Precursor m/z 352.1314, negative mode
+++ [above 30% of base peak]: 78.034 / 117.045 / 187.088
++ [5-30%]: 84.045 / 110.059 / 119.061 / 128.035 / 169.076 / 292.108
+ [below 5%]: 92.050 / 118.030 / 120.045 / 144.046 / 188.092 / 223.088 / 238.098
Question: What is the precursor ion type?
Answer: [M-H]-
Question: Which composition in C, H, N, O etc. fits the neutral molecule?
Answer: C19H19N3O4
Question: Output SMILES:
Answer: C1(C(=O)O)(C(=O)NC(C)c2ccc(NC(=O)c3ccncc3)cc2)CC1
Question: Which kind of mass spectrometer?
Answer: Bruker timsTOF Pro 2
Question: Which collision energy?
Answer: 60 eV
Question: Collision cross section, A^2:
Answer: 199.8
